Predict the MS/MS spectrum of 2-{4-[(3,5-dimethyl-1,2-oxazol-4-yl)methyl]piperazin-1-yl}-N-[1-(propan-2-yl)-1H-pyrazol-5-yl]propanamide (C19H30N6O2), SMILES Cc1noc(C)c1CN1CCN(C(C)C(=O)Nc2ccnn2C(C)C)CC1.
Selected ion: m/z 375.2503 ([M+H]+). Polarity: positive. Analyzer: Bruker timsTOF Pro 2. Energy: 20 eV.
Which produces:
tall (above 30% of base peak): 375.2510, 222.1605. medium (5-30%): 113.1078, 110.0606, 266.1978, 126.1030, 278.1983, 235.1560.
Ion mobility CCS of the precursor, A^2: 198.5
